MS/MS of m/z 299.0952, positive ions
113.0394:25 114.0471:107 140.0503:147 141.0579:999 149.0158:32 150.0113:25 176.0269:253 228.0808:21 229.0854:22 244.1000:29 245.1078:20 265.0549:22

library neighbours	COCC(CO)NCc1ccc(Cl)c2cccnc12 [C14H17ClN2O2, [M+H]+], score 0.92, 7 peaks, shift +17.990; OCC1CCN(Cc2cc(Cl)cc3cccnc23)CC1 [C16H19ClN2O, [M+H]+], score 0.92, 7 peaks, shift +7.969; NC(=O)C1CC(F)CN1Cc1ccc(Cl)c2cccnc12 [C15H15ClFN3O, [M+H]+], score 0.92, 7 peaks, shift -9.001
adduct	[M+H]+
formula	C17H15ClN2O
precursor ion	C17H16ClN2O+
smiles	OCc1cccc(NCc2cc(Cl)cc3cccnc23)c1
instrument	Bruker timsTOF Pro 2
collision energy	60 eV
ccs	168.6
